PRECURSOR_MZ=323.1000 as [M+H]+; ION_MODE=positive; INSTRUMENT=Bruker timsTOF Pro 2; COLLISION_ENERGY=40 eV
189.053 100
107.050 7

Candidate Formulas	C16H13F3N2O2 (-0.6 ppm), C15H24Cl2OS (+0.7 ppm), C21H16ClF (+0.8 ppm), C11H16F2N4O3S (+5.0 ppm), C10H18N4O6S (-6.2 ppm); 72 CHNOPSFCl formulas within 10 ppm
Formula	C16H13F3N2O2
Precursor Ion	C16H14F3N2O2+
Smiles	Cc1ccn(Cc2ccc(OCC(F)(F)F)cc2)c(=O)c1C#N
